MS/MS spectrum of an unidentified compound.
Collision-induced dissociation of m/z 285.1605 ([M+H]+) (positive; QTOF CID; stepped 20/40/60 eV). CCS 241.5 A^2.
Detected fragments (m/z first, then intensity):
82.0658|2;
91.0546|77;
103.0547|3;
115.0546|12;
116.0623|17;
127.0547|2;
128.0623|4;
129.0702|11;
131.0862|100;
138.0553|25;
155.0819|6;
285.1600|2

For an [M+H]+ ion, the uncharged species has mass 285.1605 - 1.0073 = 284.1532 Da.
Of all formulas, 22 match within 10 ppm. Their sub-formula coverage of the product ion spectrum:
C14H21FN2O3 -1.4 ppm, 88%
C17H20N2O2 +2.6 ppm, 99%
C14H24N2O2S -9.2 ppm, 88%
Formula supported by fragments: C17H20N2O2, +2.6 ppm, RDBE 9.
Fragment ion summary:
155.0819 C7H11N2O2+, loss of C10H10
138.0553 C7H8NO2+, loss of C10H13N
131.0862 C10H11+, loss of C7H10N2O2
129.0702 C10H9+, loss of C7H12N2O2
116.0623 C9H8+, loss of C8H13N2O2
115.0546 C9H7+, loss of C8H14N2O2
91.0546 C7H7+, loss of C10H14N2O2; benzyl/tropylium
Structural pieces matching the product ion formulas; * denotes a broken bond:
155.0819 *NC(=O)c1ncoc1C(C)C
138.0553 *C(=O)c1ncoc1C(C)C
131.0862 *C1CC(c2ccccc2)C1
129.0702 *C1CC(c2ccccc2)C1
Formula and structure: C17H20N2O2; CC(C)c1ocnc1C(=O)NC1CC(c2ccccc2)C1
